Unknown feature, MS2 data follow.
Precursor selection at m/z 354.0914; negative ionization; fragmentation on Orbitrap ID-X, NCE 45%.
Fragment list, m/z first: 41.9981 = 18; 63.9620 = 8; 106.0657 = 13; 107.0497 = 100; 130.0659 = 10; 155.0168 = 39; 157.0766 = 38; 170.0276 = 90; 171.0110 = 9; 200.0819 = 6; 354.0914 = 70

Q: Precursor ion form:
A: [M-H]-
Q: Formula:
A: C18H17N3O3S
Q: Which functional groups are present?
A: amide; sulfonamide; benzene ring; pyrazole
Q: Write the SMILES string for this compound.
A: c1cc(S(=O)(=O)NC(=O)c2ccn(Cc3ccccc3)n2)ccc1C
